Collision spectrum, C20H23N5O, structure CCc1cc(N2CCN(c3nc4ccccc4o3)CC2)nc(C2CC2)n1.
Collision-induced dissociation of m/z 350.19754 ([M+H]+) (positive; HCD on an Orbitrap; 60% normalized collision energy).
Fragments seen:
216.14939:294 190.13355:999 187.08628:341 175.11016:69 163.12272:115 162.11495:80 161.09434:57 161.07060:156 147.09131:127 123.09123:70 94.06471:76 68.04909:128
